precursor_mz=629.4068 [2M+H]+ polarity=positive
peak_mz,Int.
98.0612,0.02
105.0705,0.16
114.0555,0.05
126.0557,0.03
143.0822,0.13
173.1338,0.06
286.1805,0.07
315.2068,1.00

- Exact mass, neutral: 314.1994
- Identify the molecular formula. C19H26N2O2
- For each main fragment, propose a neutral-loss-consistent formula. 315.2068 C19H27N2O2+, 286.1805 C18H24NO2+, 173.1338 C13H17+, 143.0822 C6H11N2O2+, 114.0555 C5H8NO2+, 105.0705 C8H9+
- Canonical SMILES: C1CCCC1(CNC(=O)C1CCC(=O)NC1)c1cccc(C)c1
- Instrument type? Bruker timsTOF Pro 2
- CE: 20/40/60 eV combined
- CCS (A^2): 256.5
